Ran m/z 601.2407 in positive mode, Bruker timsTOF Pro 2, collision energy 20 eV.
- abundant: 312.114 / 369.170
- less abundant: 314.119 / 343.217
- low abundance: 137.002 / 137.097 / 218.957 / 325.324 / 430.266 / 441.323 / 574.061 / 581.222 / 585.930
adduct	[2M+Na]+
formula	C15H19N3OS
smiles	Cn1cccc1C(=O)NCCc1nc2c(s1)CCCC2
